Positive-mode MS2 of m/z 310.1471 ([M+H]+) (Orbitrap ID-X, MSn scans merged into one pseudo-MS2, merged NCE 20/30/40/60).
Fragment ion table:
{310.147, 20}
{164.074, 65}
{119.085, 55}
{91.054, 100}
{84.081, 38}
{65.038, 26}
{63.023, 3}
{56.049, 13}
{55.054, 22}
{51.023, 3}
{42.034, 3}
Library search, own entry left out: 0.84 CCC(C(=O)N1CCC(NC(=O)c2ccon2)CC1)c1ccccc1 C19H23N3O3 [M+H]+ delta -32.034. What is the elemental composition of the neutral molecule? C16H23NO3S. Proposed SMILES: CCC(C(=O)N1CCC(S(C)(=O)=O)CC1)c1ccccc1.
